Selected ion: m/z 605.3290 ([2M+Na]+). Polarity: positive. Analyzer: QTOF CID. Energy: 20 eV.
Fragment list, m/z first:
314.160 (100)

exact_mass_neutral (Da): 291.1695. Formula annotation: C14H21N5O2. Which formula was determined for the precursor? C28H42N10NaO4+. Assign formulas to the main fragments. 314.160 C14H21N5NaO2+.
